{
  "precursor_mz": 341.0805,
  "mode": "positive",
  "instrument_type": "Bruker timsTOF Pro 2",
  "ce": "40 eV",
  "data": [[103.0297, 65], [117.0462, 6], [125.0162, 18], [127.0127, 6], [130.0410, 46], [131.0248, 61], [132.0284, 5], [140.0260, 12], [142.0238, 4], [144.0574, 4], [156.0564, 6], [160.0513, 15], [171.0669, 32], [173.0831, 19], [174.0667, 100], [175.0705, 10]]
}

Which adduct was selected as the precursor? [M+H]+. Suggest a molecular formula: C17H13ClN4O2. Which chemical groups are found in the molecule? amide; lactam; nitrile; benzene ring; pyridine; piperazine; aryl chloride. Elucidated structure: N#Cc1ccc(C(=O)N2CCNC(=O)C2c2ccccc2Cl)nc1.
